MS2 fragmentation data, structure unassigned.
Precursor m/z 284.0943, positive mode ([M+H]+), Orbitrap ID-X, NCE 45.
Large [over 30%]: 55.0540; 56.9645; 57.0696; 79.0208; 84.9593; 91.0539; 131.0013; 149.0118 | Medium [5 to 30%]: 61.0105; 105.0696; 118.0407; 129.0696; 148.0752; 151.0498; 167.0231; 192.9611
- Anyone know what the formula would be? C13H17NO4S
- Top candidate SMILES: O=C(O)c1cccc(CCNS(=O)(=O)CC2CC2)c1
